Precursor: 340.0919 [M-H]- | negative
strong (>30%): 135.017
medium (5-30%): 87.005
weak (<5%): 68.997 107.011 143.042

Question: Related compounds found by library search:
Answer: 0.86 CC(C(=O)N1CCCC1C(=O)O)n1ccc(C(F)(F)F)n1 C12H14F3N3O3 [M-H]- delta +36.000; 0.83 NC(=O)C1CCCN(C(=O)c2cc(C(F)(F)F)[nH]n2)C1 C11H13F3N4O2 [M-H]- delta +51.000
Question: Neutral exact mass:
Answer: 341.0987
Question: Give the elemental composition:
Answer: C15H14F3N3O3
Question: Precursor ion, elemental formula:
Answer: C15H13F3N3O3-
Question: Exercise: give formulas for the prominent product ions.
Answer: 143.042 C6H5F2N2-; 135.017 C4H2F3N2-
Question: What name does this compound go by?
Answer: 2-(3-{2-[3-(trifluoromethyl)-1H-pyrazol-1-yl]propanamido}phenyl)acetic acid
Question: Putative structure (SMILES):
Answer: O=C(Nc1cccc(CC(=O)O)c1)C(C)n1ccc(C(F)(F)F)n1
Question: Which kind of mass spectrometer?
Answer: Bruker timsTOF Pro 2
Question: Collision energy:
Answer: 60 eV
Question: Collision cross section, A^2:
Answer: 179.0
